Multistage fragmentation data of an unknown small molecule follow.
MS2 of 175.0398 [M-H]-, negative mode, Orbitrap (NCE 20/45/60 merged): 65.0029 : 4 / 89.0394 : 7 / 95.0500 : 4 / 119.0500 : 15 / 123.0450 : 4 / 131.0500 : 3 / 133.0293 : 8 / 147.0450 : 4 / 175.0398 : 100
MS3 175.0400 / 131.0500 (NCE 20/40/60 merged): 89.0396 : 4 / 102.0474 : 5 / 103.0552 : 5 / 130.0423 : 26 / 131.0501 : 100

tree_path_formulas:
C10H7O3-, minus CO2 gives C9H7O-
Chemical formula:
C10H8O3
Structural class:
Coumarins and derivatives / Hydroxycoumarins
Pathway/superclass/class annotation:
Shikimates and Phenylpropanoids > Coumarins > Simple coumarins
Molecular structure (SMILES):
Cc1cc(=O)oc2cc(O)ccc12
Library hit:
4-methylumbelliferone
Organisms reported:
Ferula fukanensis
